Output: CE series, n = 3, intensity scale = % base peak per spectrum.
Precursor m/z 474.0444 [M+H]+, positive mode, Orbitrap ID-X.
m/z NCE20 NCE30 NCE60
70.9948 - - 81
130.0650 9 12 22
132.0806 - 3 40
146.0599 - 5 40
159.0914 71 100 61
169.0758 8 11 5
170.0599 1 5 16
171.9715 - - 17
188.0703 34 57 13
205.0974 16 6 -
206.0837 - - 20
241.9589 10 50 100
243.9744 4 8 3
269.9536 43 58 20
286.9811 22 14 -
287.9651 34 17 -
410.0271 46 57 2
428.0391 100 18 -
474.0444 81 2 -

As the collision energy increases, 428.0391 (C21H16Cl2N3OS+) gives way to 241.9589 (C10H6Cl2NS+) as the dominant ion.
1. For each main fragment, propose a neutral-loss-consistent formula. 428.0391 C21H16Cl2N3OS+, 410.0271 C21H14Cl2N3S+, 286.9811 C11H9Cl2N2OS+, 269.9536 C11H6Cl2NOS+, 241.9589 C10H6Cl2NS+, 205.0974 C11H13N2O2+, 188.0703 C11H10NO2+, 170.0599 C11H8NO+
2. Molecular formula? C22H17Cl2N3O3S
3. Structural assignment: O=C(Cc1csc(-c2c(Cl)cccc2Cl)n1)NC(Cc1c[nH]c2ccccc12)C(=O)O
